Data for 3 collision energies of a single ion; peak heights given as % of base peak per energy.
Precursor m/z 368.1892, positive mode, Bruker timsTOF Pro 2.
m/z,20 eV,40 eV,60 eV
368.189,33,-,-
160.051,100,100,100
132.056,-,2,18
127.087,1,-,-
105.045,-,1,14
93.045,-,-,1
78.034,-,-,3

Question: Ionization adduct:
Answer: [M+H]+
Question: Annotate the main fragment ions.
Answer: 160.051 C8H6N3O+, 105.045 C6H5N2+
Question: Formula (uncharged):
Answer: C20H22FN5O
Question: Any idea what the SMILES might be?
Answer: c1(C(=O)N2CCN(Cc3ccc(F)cc3)CC2C)cnn2ccc(C)nc12
Question: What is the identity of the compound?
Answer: 4-[(4-fluorophenyl)methyl]-2-methyl-1-{5-methylpyrazolo[1,5-a]pyrimidine-3-carbonyl}piperazine
